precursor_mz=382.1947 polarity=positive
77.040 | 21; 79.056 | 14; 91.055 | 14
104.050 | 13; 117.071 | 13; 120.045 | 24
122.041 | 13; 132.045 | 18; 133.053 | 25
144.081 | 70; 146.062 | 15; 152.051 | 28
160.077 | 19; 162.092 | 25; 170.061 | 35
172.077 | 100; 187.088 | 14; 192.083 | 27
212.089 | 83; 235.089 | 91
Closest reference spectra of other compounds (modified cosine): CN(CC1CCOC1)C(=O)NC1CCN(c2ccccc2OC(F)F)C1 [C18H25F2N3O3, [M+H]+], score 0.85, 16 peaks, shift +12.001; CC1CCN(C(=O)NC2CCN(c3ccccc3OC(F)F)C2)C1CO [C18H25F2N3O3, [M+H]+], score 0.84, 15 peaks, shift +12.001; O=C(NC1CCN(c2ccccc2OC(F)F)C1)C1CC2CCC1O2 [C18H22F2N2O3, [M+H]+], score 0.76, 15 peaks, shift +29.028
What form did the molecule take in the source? [M+H]+
Possible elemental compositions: C19H25F2N3O3 (+2.7 ppm), C14H25F6N3O2 (+6.1 ppm), C18H33Cl2NO3 (+9.6 ppm), C15H28FN3O7 (-9.7 ppm); 60 CHNOPSFCl formulas within 10 ppm
Anyone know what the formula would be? C19H25F2N3O3
SMILES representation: O=C(NC1CCN(c2ccccc2OC(F)F)C1)N1CC2(CCCOC2)C1
Instrument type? Bruker timsTOF Pro 2
Collision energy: 60 eV
Collision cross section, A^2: 190.5
